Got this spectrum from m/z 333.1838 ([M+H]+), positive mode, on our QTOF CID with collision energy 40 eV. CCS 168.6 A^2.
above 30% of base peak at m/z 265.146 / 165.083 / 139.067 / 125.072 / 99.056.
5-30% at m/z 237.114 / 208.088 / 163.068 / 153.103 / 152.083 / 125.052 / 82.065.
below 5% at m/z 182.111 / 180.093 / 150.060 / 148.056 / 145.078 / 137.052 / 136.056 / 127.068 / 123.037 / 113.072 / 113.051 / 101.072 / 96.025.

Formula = C16H21FN6O
Smiles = O=C(NCCCn1ccnc1)NC1CCN(c2ncccc2F)C1
